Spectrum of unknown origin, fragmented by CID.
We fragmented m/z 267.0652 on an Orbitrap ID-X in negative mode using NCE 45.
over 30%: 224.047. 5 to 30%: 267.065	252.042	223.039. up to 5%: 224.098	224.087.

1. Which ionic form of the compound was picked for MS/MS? [M-H]-
2. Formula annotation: C16H12O4
3. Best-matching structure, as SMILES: COc1c(C)c(O)cc2c1C(=O)c1ccccc1C2=O
4. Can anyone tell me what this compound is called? Rubiadin 1-methyl ether
5. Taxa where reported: Morinda lucida, Morinda citrifolia, Gynochthodes officinalis, Prismatomeris tetrandra, among others
